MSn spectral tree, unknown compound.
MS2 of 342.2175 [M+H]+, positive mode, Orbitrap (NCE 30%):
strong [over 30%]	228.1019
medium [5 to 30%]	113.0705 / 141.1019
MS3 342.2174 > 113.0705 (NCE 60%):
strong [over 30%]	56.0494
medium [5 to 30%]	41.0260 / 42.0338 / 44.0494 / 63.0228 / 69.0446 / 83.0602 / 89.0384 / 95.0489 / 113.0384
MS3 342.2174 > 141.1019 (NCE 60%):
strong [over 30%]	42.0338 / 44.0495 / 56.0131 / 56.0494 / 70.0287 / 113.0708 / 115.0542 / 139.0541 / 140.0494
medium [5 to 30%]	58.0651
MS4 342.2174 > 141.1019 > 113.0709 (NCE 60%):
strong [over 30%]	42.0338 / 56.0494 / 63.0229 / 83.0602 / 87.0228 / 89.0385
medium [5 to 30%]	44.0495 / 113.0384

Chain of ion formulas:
C20H28N3O2+ -(C15H19NO)-> C5H9N2O+
C20H28N3O2+ -(C13H15NO)-> C7H13N2O+ -(C2H4)-> C5H9N2O+
Formula	C20H27N3O2
Smiles	CCn1cc(-c2ccc(OC)cc2)cc1C(=O)N1CCCN(C)CC1
Name	1-[1-ETHYL-4-(4-METHOXYPHENYL)-1H-PYRROLE-2-CARBONYL]-4-METHYL-1,4-DIAZEPANE
